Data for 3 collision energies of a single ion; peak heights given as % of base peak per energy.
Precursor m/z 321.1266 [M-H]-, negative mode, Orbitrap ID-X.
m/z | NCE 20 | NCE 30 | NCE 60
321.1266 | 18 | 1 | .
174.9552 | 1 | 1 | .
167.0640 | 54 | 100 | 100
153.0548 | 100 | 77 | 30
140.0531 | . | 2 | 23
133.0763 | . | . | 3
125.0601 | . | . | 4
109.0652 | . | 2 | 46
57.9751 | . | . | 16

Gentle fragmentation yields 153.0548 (C8H9O3-) as the main ion, while stronger fragmentation makes 167.0640 (C8H11N2S-) the main ion.
Major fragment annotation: 167.0640 C8H11N2S-; 153.0548 C8H9O3-; 140.0531 C7H10NS-; 109.0652 C7H9O-. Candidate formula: C16H22N2O3S. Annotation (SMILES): C(=O)(Nc1nc2c(s1)CC(C)CC2)C1CCCCC1C(=O)O. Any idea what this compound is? 2-[(6-methyl-4,5,6,7-tetrahydro-1,3-benzothiazol-2-yl)carbamoyl]cyclohexanecarboxylic acid.
